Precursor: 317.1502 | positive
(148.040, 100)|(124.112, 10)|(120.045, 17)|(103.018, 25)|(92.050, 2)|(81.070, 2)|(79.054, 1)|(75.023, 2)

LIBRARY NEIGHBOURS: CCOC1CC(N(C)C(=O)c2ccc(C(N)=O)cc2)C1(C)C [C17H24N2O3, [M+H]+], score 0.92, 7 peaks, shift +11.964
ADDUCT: [M+H]+
NEUTRAL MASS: 316.1423
CANDIDATE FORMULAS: C14H21FN2O5 (-1.7 ppm), C17H20N2O4 (+1.9 ppm), C20H19F3 (-3.0 ppm), C12H26FO6P (-6.9 ppm), C12H26F2N2OS2 (-8.0 ppm); 46 CHNOPSFCl formulas within 10 ppm
FORMULA: C17H20N2O4
FRAGMENTS: 148.040 C8H6NO2+; 120.045 C7H6NO+; 103.018 C7H3O+
SMILES: NC(=O)c1ccc(C(=O)N2C(C(=O)O)CC3CCCCC32)cc1
INSTRUMENT: Bruker timsTOF Pro 2
COLLISION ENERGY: 40 eV
CCS: 176.0
